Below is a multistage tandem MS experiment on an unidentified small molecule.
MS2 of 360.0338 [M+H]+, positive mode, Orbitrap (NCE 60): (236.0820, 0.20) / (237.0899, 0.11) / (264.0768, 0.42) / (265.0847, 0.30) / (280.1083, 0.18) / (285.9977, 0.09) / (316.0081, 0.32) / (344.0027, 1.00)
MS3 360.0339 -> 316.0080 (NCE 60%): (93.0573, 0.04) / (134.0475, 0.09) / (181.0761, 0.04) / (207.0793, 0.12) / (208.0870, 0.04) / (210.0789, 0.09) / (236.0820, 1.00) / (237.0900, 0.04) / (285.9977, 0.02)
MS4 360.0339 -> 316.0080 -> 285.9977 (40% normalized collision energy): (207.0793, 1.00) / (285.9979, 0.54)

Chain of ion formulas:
C16H15BrN3O2+ -(C2H4O)-> C14H11BrN3O+ -(CH2O)-> C13H9BrN3+
Which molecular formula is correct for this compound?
C16H14BrN3O2
What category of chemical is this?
Diazanaphthalenes / Benzodiazines
What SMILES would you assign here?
c1c(OC)c(OC)cc2ncnc(Nc3cccc(Br)c3)c12
